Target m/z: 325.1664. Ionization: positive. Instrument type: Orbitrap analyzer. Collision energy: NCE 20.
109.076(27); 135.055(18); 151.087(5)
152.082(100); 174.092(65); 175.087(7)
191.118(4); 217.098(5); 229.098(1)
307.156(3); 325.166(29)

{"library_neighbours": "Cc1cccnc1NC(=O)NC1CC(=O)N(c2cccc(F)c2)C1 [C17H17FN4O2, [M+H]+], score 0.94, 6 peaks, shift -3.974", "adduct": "[M+H]+", "candidate_formulas": "C9H22FN8O2P (+1.2 ppm), C18H20N4O2 (+1.5 ppm), C18H28OS2 (+3.0 ppm), C13H21ClN8 (+4.2 ppm); 17 CHNOPSFCl formulas within 5 ppm", "formula": "C18H20N4O2", "fragments": "175.087 C10H11N2O+; 174.092 C11H12NO+; 152.082 C7H10N3O+; 135.055 C7H7N2O+; 109.076 C6H9N2+", "groups": "lactam; urea; benzene ring; pyridine", "smiles": "Cc1ccc(N2CC(NC(=O)Nc3cccc(C)n3)CC2=O)cc1"}
